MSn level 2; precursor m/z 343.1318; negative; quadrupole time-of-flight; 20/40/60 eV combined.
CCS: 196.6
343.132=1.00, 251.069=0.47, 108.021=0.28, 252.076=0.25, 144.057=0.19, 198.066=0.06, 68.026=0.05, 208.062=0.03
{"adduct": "[M-H]-", "formula": "C19H16N6O", "neutral_losses": "C7H8 (toluene) to 251.069", "smiles": "n1cn(-c2ccc(C(=O)Nc3ccn(Cc4ccccc4)n3)cc2)cn1"}
